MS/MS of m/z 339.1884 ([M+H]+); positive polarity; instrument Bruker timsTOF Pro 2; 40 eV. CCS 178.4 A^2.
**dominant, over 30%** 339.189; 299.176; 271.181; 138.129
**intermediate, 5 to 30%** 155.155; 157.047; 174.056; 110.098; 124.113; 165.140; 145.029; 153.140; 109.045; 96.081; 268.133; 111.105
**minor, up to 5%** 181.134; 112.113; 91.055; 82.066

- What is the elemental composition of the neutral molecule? C18H24F2N2O2
- Give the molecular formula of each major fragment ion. 299.176 C18H23N2O2+; 174.056 C10H8NO2+; 157.047 C8H7F2O+; 155.155 C9H19N2+; 145.029 C9H5O2+; 138.129 C9H16N+; 124.113 C8H14N+; 110.098 C7H12N+
- What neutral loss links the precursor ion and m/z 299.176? F2H2
- What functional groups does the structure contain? amide; tertiary amine; benzene ring; piperidine; pyrrolidine
- SMILES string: C1N(C(=O)Cc2ccccc2OC(F)F)CCC12CCN(C)CC2
